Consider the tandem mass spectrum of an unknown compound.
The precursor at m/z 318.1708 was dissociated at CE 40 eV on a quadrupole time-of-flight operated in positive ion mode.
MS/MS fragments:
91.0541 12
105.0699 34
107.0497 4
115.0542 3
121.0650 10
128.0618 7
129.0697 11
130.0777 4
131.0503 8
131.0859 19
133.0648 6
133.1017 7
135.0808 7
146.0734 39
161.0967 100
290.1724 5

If [M+H]+ is correct, the neutral compound is 318.1708 - 1.0073 = 317.1635 Da.
formula_candidates=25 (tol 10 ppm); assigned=C18H23NO4; error=+2.6 ppm; rdbe=8
Annotated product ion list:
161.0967 C11H13O+, loss of C7H11NO3
146.0734 C10H10O+, loss of C8H14NO3
131.0859 C10H11+, loss of C8H13NO4
129.0697 C10H9+, loss of C8H15NO4
121.0650 C8H9O+, loss of C10H15NO3
105.0699 C8H9+, loss of C10H15NO4
91.0541 C7H7+, loss of C11H17NO4
The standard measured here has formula C18H23NO4 and structure COc1cc(C2(C(=O)N3CCCC(C(=O)O)C3)CC2)ccc1C.
